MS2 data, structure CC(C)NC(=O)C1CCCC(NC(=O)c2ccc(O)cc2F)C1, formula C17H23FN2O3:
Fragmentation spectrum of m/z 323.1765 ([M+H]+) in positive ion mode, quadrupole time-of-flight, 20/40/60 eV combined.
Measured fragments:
83.029 : 9, 111.025 : 5, 126.092 : 5, 139.020 : 100, 168.139 : 3, 185.166 : 3, 264.104 : 7, 323.178 : 10
